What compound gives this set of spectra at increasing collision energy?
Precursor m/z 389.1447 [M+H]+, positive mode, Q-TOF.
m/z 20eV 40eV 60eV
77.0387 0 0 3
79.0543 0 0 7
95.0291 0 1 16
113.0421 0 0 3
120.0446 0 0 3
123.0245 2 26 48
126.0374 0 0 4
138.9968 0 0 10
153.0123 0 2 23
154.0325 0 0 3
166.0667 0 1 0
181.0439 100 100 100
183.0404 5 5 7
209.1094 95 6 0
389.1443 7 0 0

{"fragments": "209.1094 C11H14FN2O+, 153.0123 C6H5N2OS+, 123.0245 C7H4FO+, 95.0291 C6H4F+", "formula": "C19H21FN4O2S", "smiles": "C1CCc2nc(NC(=O)N3CCN(C(=O)c4ccc(F)cc4)CC3)sc2C1", "name": "4-(4-fluorobenzoyl)-N-(4,5,6,7-tetrahydro-1,3-benzothiazol-2-yl)piperazine-1-carboxamide"}
